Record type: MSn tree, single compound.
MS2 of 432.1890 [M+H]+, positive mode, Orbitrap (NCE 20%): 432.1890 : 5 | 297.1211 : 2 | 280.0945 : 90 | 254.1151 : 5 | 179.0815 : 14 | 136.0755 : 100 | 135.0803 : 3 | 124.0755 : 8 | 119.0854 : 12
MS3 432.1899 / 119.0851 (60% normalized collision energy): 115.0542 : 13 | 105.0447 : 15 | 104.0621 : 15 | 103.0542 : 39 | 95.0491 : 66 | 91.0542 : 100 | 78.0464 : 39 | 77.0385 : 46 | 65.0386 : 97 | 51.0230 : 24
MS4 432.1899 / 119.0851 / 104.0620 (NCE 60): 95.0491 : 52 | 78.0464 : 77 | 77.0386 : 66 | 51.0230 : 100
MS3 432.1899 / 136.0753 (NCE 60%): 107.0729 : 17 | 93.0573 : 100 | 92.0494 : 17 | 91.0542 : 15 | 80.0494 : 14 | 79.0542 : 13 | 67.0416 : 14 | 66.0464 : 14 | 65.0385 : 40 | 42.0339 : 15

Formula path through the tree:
C23H25F3N3O2+, minus C15H15F3N2O gives C8H10NO+
Q: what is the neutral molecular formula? C23H24F3N3O2. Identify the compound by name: DM-01. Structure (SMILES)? Cc1cc(C)c(CNC(=O)c2c(C)cn(Cc3ccc(C(F)(F)F)cc3)c2C)c(=O)[nH]1.
